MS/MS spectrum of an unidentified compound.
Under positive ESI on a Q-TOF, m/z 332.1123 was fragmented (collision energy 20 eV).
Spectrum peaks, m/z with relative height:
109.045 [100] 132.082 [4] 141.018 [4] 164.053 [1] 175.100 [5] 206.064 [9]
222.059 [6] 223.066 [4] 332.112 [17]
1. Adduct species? [M+H]+
2. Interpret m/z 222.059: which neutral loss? C7H7F
3. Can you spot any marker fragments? 109.045 = fluorobenzyl
4. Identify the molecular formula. C18H18FNO2S
5. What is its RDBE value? 10
6. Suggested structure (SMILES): O=C(CS(=O)Cc1ccc(F)cc1)N1CCc2ccccc2C1
